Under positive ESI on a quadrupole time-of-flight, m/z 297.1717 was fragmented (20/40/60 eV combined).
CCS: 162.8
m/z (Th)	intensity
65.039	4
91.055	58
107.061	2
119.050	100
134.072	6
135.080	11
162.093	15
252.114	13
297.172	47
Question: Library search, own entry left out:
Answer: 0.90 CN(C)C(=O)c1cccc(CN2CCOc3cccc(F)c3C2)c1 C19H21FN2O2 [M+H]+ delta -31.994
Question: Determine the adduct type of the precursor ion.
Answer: [M+H]+
Question: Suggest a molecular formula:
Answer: C17H20N4O
Question: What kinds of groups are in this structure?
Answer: amide; tertiary amine; benzene ring; pyrimidine
Question: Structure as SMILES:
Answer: CN(C)C(=O)c1cccc(CN2CCc3cncnc3C2)c1
